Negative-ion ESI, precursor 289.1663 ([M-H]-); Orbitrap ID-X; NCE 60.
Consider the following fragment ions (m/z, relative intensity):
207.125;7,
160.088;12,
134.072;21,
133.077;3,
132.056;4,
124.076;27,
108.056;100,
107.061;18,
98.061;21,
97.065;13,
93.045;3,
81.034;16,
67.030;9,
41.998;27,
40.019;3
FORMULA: C15H22N4O2
SMILES: Cc1nccc(NC2COCCC2NC(=O)C2CC2C)n1
NAME: 2-methyl-N-[(3S,4S)-3-[(2-methylpyrimidin-4-yl)amino]oxan-4-yl]cyclopropane-1-carboxamide
